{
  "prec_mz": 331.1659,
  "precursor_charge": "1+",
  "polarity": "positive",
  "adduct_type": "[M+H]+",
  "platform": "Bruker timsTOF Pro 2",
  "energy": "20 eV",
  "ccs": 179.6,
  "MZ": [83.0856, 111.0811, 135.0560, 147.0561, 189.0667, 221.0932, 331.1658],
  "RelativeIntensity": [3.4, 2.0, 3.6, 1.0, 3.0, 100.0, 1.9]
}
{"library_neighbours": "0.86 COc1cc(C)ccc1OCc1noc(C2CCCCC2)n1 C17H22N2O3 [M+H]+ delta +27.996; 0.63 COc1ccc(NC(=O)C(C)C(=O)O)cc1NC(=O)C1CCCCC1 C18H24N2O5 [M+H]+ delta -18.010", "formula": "C18H22N2O4", "smiles": "c12ccccc1oc(N(CCC(=O)OC)C(=O)CC1CCCC1)n2"}
